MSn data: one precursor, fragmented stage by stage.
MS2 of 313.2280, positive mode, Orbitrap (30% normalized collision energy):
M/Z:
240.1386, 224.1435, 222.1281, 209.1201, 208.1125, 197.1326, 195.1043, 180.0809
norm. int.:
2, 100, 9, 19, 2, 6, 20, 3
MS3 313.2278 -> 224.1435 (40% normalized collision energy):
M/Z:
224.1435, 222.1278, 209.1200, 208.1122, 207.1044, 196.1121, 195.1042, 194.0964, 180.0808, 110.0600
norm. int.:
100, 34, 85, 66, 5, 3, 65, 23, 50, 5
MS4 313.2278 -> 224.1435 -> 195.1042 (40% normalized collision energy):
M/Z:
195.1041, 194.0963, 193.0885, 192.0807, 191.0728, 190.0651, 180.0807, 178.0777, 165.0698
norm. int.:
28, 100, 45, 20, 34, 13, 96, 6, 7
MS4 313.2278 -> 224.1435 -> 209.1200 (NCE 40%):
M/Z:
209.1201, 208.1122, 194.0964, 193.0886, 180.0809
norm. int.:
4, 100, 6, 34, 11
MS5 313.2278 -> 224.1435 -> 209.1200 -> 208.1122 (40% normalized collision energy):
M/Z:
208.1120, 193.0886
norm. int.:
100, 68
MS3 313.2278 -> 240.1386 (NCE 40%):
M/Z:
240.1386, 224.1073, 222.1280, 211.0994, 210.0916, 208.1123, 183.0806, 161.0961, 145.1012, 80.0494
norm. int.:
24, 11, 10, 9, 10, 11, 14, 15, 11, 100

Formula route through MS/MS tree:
C20H29N2O+ -(C4H11NO)-> C16H18N+ -(C2H5)-> C14H13N+
C20H29N2O+ -(C4H11NO)-> C16H18N+ -(CH3)-> C15H15N+ -(H)-> C15H14N+
C20H29N2O+ -(C4H11N)-> C16H18NO+
Which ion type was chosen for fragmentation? [M+H]+
What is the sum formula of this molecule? C20H28N2O
Proposed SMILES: CCc1cccc(CC)c1C(OCCN(C)C)c1ccncc1
